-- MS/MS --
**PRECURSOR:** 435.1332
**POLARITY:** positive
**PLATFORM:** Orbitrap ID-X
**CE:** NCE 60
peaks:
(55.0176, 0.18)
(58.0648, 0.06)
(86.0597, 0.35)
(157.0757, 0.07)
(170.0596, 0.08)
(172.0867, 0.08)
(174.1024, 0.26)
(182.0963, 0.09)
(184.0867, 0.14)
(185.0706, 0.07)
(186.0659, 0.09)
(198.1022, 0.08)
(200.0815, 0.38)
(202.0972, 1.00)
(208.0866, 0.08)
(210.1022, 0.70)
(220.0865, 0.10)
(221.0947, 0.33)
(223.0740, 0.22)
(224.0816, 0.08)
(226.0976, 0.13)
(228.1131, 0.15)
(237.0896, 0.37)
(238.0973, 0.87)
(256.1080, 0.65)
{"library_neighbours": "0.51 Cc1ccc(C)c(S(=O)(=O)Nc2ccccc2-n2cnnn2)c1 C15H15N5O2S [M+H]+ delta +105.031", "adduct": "[M+H]+", "candidate_formulas": "C19H22N4O6S (-0.2 ppm), C21H19N6O3P (+0.7 ppm), C14H17F3N8O5 (-3.4 ppm), C18H27Cl2F3O4 (+4.8 ppm); 128 CHNOPSFCl formulas within 5 ppm", "formula": "C19H22N4O6S", "fragments": "256.1080 C14H14N3O2+; 238.0973 C14H12N3O+; 210.1022 C13H12N3+; 202.0972 C11H12N3O+; 200.0815 C11H10N3O+", "name": "3-[4-METHOXY-3-(MORPHOLINE-4-SULFONYL)PHENYL]-2-METHYL-4H,5H,6H,7H,8H-PYRAZOLO[1,5-A][1,3]DIAZEPINE-5,8-DIONE", "smiles": "COc1ccc(-c2c(C)nn3c2NC(=O)CCC3=O)cc1S(=O)(=O)N1CCOCC1"}
